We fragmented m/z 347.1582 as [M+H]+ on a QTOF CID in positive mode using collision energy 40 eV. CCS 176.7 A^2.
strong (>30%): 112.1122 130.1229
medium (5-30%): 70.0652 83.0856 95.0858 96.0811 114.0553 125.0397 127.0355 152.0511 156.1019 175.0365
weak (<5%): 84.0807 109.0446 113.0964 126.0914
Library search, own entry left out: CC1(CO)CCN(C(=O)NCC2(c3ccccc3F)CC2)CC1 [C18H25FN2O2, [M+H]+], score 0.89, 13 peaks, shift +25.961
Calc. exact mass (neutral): 346.1504
Formula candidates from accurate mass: C18H25ClF2O2 (-0.6 ppm), C16H21F3N2O3 (+1.4 ppm), C14H23F5N2S (+2.1 ppm), C14H18N8O3 (+2.1 ppm), C10H24ClFN6O4 (-6.5 ppm); 66 CHNOPSFCl formulas within 10 ppm
Candidate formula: C16H21F3N2O3
What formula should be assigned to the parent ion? C16H22F3N2O3+
Major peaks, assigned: 175.0365 C8H6F3O+; 130.1229 C7H16NO+; 112.1122 C7H14N+; 83.0856 C6H11+; 70.0652 C4H8N+
Unsaturation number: 6
Structure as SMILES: CC1(CO)CCN(C(=O)NCc2c(F)cccc2OC(F)F)CC1
What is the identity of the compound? N-{[2-(difluoromethoxy)-6-fluorophenyl]methyl}-4-(hydroxymethyl)-4-methylpiperidine-1-carboxamide
